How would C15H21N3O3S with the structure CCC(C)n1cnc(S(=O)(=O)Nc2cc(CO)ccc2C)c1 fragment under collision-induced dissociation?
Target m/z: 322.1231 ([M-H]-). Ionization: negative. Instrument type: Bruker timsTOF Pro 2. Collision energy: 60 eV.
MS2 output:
123.0934 999 C7H11N2-
82.0177 213
129.9834 88 C3H2N2O2S-
63.9637 87 O2S-
67.0301 51 C3H3N2-
65.0147 43 C3HN2-
93.0455 43 C5H5N2-
66.0233 39 C3H2N2-
66.0217 29
109.0408 21
Collision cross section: 178.8
